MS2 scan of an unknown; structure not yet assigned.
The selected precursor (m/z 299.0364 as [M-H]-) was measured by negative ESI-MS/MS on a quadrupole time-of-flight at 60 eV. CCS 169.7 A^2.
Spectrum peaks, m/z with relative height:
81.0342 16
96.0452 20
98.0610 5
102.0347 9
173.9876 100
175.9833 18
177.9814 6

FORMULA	C13H14Cl2N2O2
SMILES	Cc1c(Cl)cc(NC(=O)C2CCCC(=O)N2)cc1Cl
